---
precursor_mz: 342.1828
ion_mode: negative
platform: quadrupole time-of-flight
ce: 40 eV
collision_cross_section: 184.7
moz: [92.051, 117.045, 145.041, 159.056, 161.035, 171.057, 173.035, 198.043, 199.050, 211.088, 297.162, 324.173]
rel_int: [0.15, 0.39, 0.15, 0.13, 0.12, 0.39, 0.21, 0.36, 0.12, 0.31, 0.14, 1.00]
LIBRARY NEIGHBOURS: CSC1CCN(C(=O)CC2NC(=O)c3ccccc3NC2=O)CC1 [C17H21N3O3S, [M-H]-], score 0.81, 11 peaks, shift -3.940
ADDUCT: [M-H]-
NEUTRAL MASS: 343.1896
FORMULA: C19H25N3O3
PRECURSOR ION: C19H24N3O3-
FRAGMENTS: 324.173 C19H22N3O2-; 171.057 C10H7N2O-; 117.045 C7H5N2-
SMILES: O=C1NC(CC(=O)N(C(CC)CC)C2CC2)C(=O)Nc2ccccc21
